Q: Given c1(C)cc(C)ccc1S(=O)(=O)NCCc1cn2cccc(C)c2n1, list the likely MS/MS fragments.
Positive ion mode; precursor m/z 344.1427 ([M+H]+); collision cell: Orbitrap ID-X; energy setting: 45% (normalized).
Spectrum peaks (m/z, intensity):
105.0698:13 125.0419:7 145.0760:15 146.0838:100 147.0916:17 153.0368:7 158.0838:6 159.0916:82 172.0870:9 173.0949:9 174.1028:7 344.1426:51
